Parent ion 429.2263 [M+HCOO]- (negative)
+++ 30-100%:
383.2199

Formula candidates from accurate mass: C17H37FN2O2S2 (+0.1 ppm), C20H28N6O2 (+1.9 ppm), C18H33N4O3P (-2.4 ppm); 26 CHNOPSFCl formulas within 5 ppm. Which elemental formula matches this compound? C20H28N6O2. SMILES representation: CC1Cc2c(C(=O)N3CCC(n4nnc5c4CCCC5)CC3)n[nH]c2C(C)O1. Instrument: Orbitrap ID-X. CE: NCE 15%.
